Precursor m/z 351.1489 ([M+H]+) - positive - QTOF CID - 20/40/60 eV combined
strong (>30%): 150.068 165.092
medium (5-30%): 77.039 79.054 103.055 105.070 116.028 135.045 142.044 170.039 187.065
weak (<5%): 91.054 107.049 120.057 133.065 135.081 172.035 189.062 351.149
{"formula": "C16H22N4O3S", "groups": "amide; methoxy; thioether; benzene ring", "smiles": "c1cc(OC)cc(C(C)NC(=O)C(C)Sc2nncn2C)c1OC"}
